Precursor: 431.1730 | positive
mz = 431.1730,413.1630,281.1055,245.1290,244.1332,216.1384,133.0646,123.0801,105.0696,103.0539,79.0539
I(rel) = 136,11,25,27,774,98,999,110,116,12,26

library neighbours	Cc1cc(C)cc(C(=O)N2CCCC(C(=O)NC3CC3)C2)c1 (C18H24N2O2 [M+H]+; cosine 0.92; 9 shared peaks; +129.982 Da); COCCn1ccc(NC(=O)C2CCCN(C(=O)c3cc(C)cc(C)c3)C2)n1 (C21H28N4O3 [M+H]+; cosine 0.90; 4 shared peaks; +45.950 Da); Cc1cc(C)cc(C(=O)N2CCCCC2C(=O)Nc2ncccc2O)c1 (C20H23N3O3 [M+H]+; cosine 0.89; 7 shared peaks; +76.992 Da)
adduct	[M+H]+
formula	C23H27ClN2O4
fragments	244.1332 C15H18NO2+, 216.1384 C14H18NO+, 133.0646 C9H9O+, 105.0696 C8H9+
smiles	COc1cc(OC)c(NC(=O)C2CCCN(C(=O)c3cc(C)cc(C)c3)C2)cc1Cl
instrument	Orbitrap ID-X
collision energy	NCE 20/30/60 merged
